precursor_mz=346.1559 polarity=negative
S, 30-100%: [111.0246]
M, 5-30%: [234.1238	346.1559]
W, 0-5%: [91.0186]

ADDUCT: [M-H]-
NEUTRAL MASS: 347.1645
FORMULA: C18H22FN3O3
NAME: rac-3-(2-fluorophenoxy)-N-[(1R,2R)-2-hydroxy-4-[(1H-imidazol-1-yl)methyl]cyclopentyl]propanamide
SMILES: O=C(CCOc1ccccc1F)NC1CC(Cn2ccnc2)CC1O
INSTRUMENT: Orbitrap ID-X
COLLISION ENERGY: NCE 15/20/60 merged
